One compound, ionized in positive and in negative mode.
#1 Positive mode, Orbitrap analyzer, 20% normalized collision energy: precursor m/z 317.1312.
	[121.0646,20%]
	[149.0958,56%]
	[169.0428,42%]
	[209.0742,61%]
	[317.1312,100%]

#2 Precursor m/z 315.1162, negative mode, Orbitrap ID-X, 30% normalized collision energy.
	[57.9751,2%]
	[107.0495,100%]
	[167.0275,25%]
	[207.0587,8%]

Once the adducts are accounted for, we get 316.1239 from 317.1312 as [M+H]+; 316.1235 from 315.1162 as [M-H]-.
Formula: C17H20N2O2S
Fragments: from the [M-H]- precursor, 207.0587 C10H11N2OS-; 167.0275 C7H7N2OS-; 107.0495 C7H7O-
Smiles: O(CCCSc1nc(=O)c2c([nH]1)CCC2)c1ccc(C)cc1
